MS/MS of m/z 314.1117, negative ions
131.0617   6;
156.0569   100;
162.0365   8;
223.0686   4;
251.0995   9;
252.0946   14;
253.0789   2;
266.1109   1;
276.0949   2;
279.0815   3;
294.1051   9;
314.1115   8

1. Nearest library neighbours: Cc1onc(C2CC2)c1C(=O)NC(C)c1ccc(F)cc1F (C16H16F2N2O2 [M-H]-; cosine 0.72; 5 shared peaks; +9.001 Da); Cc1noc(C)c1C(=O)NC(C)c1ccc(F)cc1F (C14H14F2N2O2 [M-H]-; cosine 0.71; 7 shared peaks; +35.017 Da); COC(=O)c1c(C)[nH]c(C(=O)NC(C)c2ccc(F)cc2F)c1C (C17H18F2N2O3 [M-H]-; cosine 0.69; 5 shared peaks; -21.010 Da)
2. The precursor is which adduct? [M-H]-
3. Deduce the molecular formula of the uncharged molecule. C17H15F2N3O
4. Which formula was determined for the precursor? C17H14F2N3O-
5. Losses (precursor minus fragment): FH (hydrogen fluoride) to 294.1051
6. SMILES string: N(C(=O)c1ccc2cncn2c1C)C(C)c1ccc(F)cc1F
7. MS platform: Bruker timsTOF Pro 2
8. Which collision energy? 20 eV
9. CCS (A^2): 174.5
